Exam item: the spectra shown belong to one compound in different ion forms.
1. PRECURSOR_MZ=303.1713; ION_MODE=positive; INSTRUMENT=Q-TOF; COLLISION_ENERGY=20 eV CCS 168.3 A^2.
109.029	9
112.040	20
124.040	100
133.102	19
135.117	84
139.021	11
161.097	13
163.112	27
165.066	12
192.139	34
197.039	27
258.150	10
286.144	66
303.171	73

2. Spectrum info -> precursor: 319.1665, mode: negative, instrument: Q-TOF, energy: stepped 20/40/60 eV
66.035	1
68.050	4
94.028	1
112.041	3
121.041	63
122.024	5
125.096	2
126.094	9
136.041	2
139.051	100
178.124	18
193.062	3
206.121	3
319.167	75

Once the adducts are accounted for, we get 320.1746 from 303.1713 as [M+H-H2O]+, 320.1738 from 319.1665 as [M-H]-.
{"formula": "C17H24N2O4", "fragments": "from the [M+H-H2O]+ precursor, 286.144 C17H20NO3+; 192.139 C12H18NO+; 163.112 C11H15O+; 135.117 C10H15+; 124.040 C6H6NO2+", "name": "5-{[(3-cyclohexyl-3-hydroxycyclobutyl)formamido]methyl}furan-2-carboxamide", "smiles": "C1CCCC(C2(O)CC(C(=O)NCc3ccc(C(N)=O)o3)C2)C1"}
